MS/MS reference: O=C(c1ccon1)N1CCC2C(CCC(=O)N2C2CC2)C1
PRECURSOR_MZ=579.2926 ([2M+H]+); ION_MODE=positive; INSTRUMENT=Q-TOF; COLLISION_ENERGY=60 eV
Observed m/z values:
strong (>30%): 152.109
medium (5-30%): 82.064 98.097 107.086 110.059 112.075 124.114 126.092 191.083 290.148
